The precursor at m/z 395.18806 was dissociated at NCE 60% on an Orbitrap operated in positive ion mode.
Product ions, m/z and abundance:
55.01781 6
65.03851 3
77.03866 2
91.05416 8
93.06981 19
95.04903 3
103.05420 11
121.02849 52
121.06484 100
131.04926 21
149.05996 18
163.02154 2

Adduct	[M+H]+
Precursor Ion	C22H24FN4O2+
Fragments	149.05996 C9H9O2+; 131.04926 C9H7O+; 121.06484 C8H9O+; 121.02849 C7H5O2+; 93.06981 C7H9+
Formula	C22H23FN4O2
Groups	amide; aniline nitrogen; benzene ring; piperazine; imidazole; aryl fluoride
Smiles	CCOc1ccccc1C(=O)N1CCN(c2nccn2-c2ccccc2F)CC1
